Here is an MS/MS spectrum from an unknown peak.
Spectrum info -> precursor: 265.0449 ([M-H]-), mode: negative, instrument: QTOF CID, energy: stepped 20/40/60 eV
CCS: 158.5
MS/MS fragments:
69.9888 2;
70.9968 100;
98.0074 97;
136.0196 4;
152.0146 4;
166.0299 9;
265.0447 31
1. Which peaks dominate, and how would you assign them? 98.0074 C4H4NS-
2. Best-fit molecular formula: C12H11FN2O2S
3. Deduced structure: COc1cc(NC(=O)c2scnc2C)ccc1F
